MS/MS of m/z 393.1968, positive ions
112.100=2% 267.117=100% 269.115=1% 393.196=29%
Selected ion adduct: [M+H]+
Provide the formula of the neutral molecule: C19H28N4O3S
Main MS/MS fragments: 267.117 C13H19N2O2S+
Enter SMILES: Cc1ccc(S(=O)(=O)N2CCCN(Cc3noc(C(C)(C)C)n3)CC2)cc1
MS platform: Bruker timsTOF Pro 2
Energy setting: 20 eV
Collision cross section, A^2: 197.5
